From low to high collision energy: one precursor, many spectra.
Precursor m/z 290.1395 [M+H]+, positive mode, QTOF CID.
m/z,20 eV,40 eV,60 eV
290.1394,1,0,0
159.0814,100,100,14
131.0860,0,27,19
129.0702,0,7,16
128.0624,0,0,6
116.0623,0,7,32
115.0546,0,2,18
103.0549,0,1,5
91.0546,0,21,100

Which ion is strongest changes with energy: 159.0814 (C11H11O+) at the low end, 91.0546 (C7H7+) at the high end.
Write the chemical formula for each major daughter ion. 159.0814 C11H11O+; 131.0860 C10H11+; 129.0702 C10H9+; 116.0623 C9H8+; 115.0546 C9H7+; 91.0546 C7H7+. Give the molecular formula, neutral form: C16H19NO4. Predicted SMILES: O=C(O)C1COCCN1C(=O)c1ccc2c(c1)CCCC2.
